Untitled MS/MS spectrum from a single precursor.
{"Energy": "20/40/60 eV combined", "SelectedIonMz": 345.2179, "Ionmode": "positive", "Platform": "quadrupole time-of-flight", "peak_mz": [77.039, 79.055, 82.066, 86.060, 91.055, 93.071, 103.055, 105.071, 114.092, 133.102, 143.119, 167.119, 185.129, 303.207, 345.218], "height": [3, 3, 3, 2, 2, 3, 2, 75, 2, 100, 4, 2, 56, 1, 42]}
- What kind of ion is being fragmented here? [M+H]+
- Formula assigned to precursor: C20H29N2O3+
- What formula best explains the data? C20H28N2O3
- Number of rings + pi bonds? 8
- Structure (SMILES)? CC(=O)N1CCOC2CCN(C(=O)C(C)(C)c3ccccc3C)CC21
- Which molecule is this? 1-{4-acetyl-octahydro-2H-pyrido[4,3-b][1,4]oxazin-6-yl}-2-methyl-2-(2-methylphenyl)propan-1-one
